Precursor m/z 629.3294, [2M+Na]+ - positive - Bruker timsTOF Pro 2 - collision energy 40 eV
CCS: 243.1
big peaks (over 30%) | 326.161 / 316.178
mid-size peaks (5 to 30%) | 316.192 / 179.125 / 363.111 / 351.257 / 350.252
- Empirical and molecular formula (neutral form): C15H21N5O2
- double_bond_equivalents: 8
